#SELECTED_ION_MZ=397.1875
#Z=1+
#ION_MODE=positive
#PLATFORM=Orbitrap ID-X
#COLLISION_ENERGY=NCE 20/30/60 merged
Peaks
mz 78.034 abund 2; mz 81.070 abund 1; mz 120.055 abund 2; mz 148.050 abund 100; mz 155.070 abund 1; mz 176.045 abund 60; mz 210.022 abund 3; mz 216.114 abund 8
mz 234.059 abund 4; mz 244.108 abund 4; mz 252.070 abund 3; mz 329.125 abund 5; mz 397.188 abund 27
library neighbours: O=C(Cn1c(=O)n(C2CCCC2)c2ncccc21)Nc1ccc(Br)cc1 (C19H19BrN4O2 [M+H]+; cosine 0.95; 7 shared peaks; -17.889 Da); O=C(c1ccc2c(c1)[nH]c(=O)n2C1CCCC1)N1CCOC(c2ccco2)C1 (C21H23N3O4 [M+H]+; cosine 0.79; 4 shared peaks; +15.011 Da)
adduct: [M+H]+
formula: C21H24N4O4
name: 2-{3-CYCLOPENTYL-2-OXO-1H,2H,3H-IMIDAZO[4,5-B]PYRIDIN-1-YL}-N-(2,5-DIMETHOXYPHENYL)ACETAMIDE
smiles: COc1ccc(OC)c(NC(=O)Cn2c(=O)n(C3CCCC3)c3ncccc32)c1
